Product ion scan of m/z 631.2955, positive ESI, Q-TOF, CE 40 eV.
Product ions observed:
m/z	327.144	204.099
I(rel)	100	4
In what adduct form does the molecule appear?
[2M+Na]+
Identify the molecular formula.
C15H20N4O3
What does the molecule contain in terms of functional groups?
methoxy, urea, benzene ring, pyrazole
What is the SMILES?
COc1ccc(CN(C)C(=O)NCc2cc[nH]n2)c(OC)c1
